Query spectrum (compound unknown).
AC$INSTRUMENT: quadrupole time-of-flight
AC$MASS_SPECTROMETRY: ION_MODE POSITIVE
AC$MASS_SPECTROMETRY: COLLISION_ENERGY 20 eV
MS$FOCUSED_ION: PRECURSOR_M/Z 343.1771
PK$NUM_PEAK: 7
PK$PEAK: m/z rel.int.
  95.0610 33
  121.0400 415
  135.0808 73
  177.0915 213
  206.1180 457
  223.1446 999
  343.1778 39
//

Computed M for [M+H]+: 343.1771 - 1.0073 = 342.1698
Exam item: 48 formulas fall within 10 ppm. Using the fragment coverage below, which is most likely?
C11H22N10OS -0.2 ppm, 100%
C15H23FN4O4 -1.5 ppm, 100%
C18H22N4O3 +1.8 ppm, 100%
Parsimony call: C18H22N4O3 (+1.8 ppm, RDBE 10) beats C11H22N10OS, which covers the fragments equally but needs more heteroatom kinds.
Interpretation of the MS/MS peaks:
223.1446 C12H19N2O2+, loss of C6H4N2O
206.1180 C12H16NO2+, loss of C6H7N3O
177.0915 C11H13O2+, loss of C7H10N4O
135.0808 C9H11O+, loss of C9H12N4O2
121.0400 C6H5N2O+, loss of C12H18N2O2
Portions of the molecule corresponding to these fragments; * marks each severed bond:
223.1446 *NCC(Cc1ccc(OCC)cc1)C(N)=O
206.1180 *CC(Cc1ccc(OCC)cc1)C(N)=O
177.0915 *C(=O)C(*)Cc1ccc(OCC)cc1
135.0808 *Cc1ccc(OCC)cc1
Everything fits CCOc1ccc(CC(CNC(=O)Nc2ccncc2)C(N)=O)cc1, a C18H22N4O3 molecule.
